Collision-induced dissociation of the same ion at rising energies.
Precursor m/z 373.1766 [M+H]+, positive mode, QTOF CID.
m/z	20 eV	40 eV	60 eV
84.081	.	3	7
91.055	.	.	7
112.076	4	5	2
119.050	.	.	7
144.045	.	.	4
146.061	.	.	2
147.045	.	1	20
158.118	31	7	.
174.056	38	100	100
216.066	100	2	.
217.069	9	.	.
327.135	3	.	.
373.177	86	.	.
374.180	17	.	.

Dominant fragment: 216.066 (C12H10NO3+) at low energy, 174.056 (C10H8NO2+) at high energy.
Q: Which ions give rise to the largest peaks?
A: 216.066 C12H10NO3+, 174.056 C10H8NO2+, 158.118 C8H16NO2+, 147.045 C9H7O2+
Q: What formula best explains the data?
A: C20H24N2O5
Q: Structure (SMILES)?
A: C1(=O)c2cc(C)ccc2C(=O)N1CCC(=O)N1CCCC(C(=O)OCC)C1
